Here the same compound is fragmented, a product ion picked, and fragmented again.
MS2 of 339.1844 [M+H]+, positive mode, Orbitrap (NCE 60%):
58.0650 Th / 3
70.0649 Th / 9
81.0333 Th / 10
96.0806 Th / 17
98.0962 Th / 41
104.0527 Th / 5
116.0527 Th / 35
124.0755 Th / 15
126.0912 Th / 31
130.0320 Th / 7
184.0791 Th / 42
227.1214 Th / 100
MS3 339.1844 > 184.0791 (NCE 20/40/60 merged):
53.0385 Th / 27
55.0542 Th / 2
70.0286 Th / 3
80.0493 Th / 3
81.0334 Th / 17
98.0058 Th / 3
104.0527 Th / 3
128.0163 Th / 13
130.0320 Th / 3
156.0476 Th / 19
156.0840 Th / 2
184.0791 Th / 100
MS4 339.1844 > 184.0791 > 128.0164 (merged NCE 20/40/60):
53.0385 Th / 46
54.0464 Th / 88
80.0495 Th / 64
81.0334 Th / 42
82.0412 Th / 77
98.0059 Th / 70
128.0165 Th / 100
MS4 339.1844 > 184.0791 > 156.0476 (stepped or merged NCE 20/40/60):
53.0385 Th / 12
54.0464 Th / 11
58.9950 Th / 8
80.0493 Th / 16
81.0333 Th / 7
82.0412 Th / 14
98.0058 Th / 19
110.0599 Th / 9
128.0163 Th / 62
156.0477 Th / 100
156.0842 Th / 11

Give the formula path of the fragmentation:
C16H27N4O2S+ -(C7H13N3O)-> C9H14NOS+ -(C4H8)-> C5H6NOS+
C16H27N4O2S+ -(C7H13N3O)-> C9H14NOS+ -(C2H4)-> C7H10NOS+
What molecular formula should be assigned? C16H26N4O2S. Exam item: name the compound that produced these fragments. 4-(1-{[3-(propan-2-yl)-1,2,4-oxadiazol-5-yl]methyl}piperidine-3-carbonyl)thiomorpholine. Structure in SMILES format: n1oc(CN2CCCC(C(=O)N3CCSCC3)C2)nc1C(C)C.
